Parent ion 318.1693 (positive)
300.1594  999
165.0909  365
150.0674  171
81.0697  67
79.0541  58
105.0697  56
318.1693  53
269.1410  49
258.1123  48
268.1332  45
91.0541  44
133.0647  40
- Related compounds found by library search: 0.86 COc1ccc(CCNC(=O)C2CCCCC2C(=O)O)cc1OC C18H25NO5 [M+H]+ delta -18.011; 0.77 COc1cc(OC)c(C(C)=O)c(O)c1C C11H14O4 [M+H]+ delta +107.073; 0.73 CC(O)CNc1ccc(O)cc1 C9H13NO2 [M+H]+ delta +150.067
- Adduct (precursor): [M+H]+
- Possible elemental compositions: C13H23F4NO3 (+1.9 ppm), C19H24FNS (+2.1 ppm), C18H23NO4 (-2.2 ppm), C9H25FN5O4P (-2.5 ppm); 13 CHNOPSFCl formulas within 5 ppm
- Assigned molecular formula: C18H23NO4
- Parent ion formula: C18H24NO4+
- Exercise: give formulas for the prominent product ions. 300.1594 C18H22NO3+; 165.0909 C10H13O2+; 150.0674 C9H10O2+; 81.0697 C6H9+; 79.0541 C6H7+
- What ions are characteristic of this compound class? 91.0541 = benzyl/tropylium
- Notes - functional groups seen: lactam; alcohol; methoxy; benzene ring
- Structural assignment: COc1ccc(CCN2C(=O)C3=C(CCCC3)C2O)cc1OC
- Which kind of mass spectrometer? Orbitrap ID-X, MSn scans merged into one pseudo-MS2
- CE: merged NCE 15/20/40/60
